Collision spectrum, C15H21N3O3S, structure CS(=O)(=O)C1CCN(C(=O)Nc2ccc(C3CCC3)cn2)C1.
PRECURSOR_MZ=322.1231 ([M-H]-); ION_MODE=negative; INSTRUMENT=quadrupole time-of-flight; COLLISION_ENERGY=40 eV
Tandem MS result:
strong (>30%): 78.9866 [CH3O2S-] 119.0609 [C7H7N2-]
medium (5-30%): 147.0932 [C9H11N2-] 63.9632 [O2S-]
